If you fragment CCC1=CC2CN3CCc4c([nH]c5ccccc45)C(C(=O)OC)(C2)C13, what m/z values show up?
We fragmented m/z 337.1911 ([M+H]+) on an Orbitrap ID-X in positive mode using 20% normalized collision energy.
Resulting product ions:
337.1911|89, 173.1075|30, 165.0911|13, 144.0807|100, 93.0697|6
